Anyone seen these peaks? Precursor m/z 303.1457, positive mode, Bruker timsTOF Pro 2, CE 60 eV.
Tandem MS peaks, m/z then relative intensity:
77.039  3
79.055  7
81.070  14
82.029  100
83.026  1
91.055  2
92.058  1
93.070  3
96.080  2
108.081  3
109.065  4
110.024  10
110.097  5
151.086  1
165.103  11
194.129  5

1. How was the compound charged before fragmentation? [M+H]+
2. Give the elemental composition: C15H18N4O3
3. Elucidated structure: Cc1noc(C23CCCC2CN(C(=O)c2conc2C)C3)n1
